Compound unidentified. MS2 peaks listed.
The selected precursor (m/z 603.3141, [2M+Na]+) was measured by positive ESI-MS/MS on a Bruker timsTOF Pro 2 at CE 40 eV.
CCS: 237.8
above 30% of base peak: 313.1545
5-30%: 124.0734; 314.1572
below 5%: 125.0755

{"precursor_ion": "C32H44N4NaO6+", "fragments": "124.0734 C5H11NNaO+", "formula": "C16H22N2O3", "groups": "alcohol, urea, benzene ring, pyrrolidine", "name": "(2S)-2-(hydroxymethyl)-N-[(4S)-8-methyl-3,4-dihydro-2H-1-benzopyran-4-yl]pyrrolidine-1-carboxamide", "smiles": "Cc1cccc2c1OCCC2NC(=O)N1CCCC1CO"}
